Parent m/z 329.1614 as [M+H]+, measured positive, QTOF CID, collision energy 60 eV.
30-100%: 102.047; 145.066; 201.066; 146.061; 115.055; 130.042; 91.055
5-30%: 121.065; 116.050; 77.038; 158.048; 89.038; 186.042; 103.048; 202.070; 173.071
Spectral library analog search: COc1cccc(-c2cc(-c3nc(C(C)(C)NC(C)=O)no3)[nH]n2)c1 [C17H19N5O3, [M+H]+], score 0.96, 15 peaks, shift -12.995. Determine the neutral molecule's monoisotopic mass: 328.1535. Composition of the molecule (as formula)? C17H20N4O3. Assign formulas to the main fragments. 201.066 C11H9N2O2+; 158.048 C9H6N2O+; 130.042 C7H4N3+; 91.055 C7H7+; 77.038 C6H5+. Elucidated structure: COc1cccc(-c2cc(C(=O)N3CCC(C(N)=O)CC3)[nH]n2)c1.
